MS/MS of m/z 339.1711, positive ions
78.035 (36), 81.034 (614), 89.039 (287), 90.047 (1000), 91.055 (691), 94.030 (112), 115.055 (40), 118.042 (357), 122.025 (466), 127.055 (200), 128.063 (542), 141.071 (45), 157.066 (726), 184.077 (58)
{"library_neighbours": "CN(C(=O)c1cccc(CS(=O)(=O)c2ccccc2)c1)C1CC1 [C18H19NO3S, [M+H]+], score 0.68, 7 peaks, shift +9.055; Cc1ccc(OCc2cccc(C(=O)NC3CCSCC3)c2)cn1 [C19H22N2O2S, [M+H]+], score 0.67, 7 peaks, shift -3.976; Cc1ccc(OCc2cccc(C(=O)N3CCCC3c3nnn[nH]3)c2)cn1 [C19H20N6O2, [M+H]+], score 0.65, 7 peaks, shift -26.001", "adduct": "[M+H]+", "formula": "C20H22N2O3", "fragments": "91.055 C7H7+; 90.047 C7H6+; 81.034 C5H5O+", "diagnostic_ions": "91.055 = benzyl/tropylium", "groups": "amide, tertiary amine, benzene ring, furan", "smiles": "c1cc(C(=O)N(Cc2ccco2)Cc2ccco2)ccc1CN(C)C", "instrument": "Bruker timsTOF Pro 2", "collision_energy": "60 eV", "ccs": "192.5"}
